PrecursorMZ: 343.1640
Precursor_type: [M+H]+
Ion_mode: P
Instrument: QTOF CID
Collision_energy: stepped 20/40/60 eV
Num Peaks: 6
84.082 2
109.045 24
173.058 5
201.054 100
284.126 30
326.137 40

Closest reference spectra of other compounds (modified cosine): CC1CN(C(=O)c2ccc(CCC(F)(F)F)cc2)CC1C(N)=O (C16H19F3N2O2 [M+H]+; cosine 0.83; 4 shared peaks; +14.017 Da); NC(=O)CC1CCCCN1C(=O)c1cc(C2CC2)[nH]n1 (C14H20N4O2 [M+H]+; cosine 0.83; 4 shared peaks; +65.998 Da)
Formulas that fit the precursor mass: C9H24Cl2N10 (+1.4 ppm), C17H21F3N2O2 (+3.5 ppm), C7H19F5N8O2 (+4.7 ppm), C14H30O5S2 (+9.5 ppm); 53 CHNOPSFCl formulas within 10 ppm
Which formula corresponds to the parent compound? C17H21F3N2O2
Identify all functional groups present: amide; benzene ring; piperidine; trifluoromethyl
Annotated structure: NC(=O)CC1CCCCN1C(=O)c1ccc(CCC(F)(F)F)cc1
